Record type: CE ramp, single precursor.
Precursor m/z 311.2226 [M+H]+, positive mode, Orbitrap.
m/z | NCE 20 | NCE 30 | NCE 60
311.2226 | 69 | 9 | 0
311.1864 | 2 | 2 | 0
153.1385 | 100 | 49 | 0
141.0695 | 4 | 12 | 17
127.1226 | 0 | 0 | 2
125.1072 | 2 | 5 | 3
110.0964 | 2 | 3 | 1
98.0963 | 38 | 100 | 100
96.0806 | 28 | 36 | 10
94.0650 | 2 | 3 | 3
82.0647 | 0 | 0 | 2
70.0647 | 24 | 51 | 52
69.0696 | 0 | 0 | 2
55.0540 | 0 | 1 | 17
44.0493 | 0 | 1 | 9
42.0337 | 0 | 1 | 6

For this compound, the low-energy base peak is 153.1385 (C9H17N2+) and the high-energy base peak is 98.0963 (C6H12N+).
1. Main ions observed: 153.1385 C9H17N2+, 98.0963 C6H12N+, 96.0806 C6H10N+, 70.0647 C4H8N+, 55.0540 C4H7+
2. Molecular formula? C19H26N4
3. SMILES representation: CN1CCC(N2CC(n3c(C4CC4)nc4ccccc43)C2)CC1
